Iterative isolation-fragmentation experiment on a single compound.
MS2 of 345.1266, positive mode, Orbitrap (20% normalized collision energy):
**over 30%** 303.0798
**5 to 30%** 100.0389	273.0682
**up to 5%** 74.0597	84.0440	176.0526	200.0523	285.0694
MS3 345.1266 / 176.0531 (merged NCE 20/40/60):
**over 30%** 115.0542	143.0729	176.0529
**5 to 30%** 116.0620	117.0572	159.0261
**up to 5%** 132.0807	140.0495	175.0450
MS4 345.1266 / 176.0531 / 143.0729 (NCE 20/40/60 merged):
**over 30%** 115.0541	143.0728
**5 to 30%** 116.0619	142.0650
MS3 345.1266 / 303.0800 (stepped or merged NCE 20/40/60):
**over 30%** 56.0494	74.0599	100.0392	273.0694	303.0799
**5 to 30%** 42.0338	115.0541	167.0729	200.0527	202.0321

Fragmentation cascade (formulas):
C18H21N2O3S+, minus C8H11NO3 gives C10H10NS+, minus HS gives C10H9N+
C18H21N2O3S+, minus C3H6 gives C15H15N2O3S+
Name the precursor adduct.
[M+H]+
Which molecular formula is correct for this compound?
C18H20N2O3S
Suggested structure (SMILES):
CC(C)OCC1C(=O)N(c2cccc(-c3cccs3)c2)C(=O)N1C
